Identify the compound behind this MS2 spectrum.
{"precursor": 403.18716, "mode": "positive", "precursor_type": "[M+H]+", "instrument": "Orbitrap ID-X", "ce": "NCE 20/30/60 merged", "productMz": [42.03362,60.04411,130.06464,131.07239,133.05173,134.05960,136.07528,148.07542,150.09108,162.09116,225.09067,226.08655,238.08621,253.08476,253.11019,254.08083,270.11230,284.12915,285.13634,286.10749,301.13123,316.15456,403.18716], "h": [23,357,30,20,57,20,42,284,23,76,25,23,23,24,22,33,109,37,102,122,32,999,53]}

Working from [M+H]+: M = 403.18716 - 1.0073 = 402.1799 Da.
With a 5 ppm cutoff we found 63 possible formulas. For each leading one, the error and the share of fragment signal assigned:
C14H26N8O4S +0.3 ppm, 99%
C13H24FN10O2P -1.6 ppm, 95%
C21H26N2O6 +2.0 ppm, 99%
Parsimony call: C21H26N2O6 (+2.0 ppm, RDBE 10) beats C14H26N8O4S, which covers the fragments equally but needs more heteroatom kinds.
Working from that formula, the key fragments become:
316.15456 C18H22NO4+, loss of a serine residue (C3H5NO2)
285.13634 C17H19NO3+, loss of C4H8NO3
270.11230 C16H16NO3+, loss of C5H11NO3
148.07542 C9H10NO+, loss of C12H17NO5
60.04411 C2H6NO+, loss of C19H21NO5
Substructures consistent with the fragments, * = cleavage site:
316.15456 *Nc1cc(C=Cc2cc(OC)c(OC)c(OC)c2)ccc1OC
148.07542 *C=Cc1ccc(OC)c(N*)c1
60.04411 *C(N)CO
Name: Ombrabulin; Formula: C21H26N2O6; SMILES: COc1ccc(C=Cc2cc(OC)c(OC)c(OC)c2)cc1NC(=O)C(N)CO
Identify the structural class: Phenylpropanoids and polyketides / Stilbenes
